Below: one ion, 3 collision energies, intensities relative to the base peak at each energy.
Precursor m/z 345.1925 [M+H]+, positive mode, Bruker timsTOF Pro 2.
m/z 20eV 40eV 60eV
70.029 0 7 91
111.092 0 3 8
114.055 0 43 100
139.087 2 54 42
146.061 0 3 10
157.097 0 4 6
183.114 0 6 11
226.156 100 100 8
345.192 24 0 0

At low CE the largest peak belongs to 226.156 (C11H20N3O2+); by high CE, 114.055 (C5H8NO2+) is largest.
FRAGMENTS: 226.156 C11H20N3O2+; 183.114 C9H15N2O2+; 146.061 C9H8NO+; 139.087 C7H11N2O+; 114.055 C5H8NO2+; 70.029 C3H4NO+
FORMULA: C18H24N4O3
SMILES: CC(c1nc2ccccc2o1)N1CCN(C(=O)N2CCOCC2)CC1
NAME: 2-{1-[4-(morpholine-4-carbonyl)piperazin-1-yl]ethyl}-1,3-benzoxazole
